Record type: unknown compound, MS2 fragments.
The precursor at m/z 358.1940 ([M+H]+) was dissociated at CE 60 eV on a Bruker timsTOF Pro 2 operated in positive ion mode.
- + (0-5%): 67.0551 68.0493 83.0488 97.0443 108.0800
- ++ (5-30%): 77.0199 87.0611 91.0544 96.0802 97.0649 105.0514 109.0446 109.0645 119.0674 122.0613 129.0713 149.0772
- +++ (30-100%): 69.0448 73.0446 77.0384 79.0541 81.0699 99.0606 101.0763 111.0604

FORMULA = C17H25F2N3O3
SMILES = CC(F)(F)C1(C(=O)NC2CC(Cn3ccnc3)CC2O)CCOCC1
